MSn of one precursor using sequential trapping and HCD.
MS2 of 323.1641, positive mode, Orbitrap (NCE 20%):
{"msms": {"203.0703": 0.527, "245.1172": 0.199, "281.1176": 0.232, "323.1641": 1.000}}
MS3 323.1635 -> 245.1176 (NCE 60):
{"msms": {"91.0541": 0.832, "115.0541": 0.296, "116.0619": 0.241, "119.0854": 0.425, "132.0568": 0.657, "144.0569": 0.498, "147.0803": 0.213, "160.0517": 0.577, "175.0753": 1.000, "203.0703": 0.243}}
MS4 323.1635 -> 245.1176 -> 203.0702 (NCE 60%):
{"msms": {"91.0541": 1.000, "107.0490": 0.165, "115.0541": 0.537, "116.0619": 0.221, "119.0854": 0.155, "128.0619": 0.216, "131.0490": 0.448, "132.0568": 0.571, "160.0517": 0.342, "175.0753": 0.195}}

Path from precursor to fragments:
C21H23O3+ -(C6H6)-> C15H17O3+ -(C3H6)-> C12H11O3+
ADDUCT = [M+H]+
FORMULA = C21H22O3
SMILES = c1cc2c(C)c(Cc3ccccc3)c(=O)oc2c(C)c1OC(C)C
NAME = 3-benzyl-7-isopropoxy-4,8-dimethyl-2H-chromen-2-one
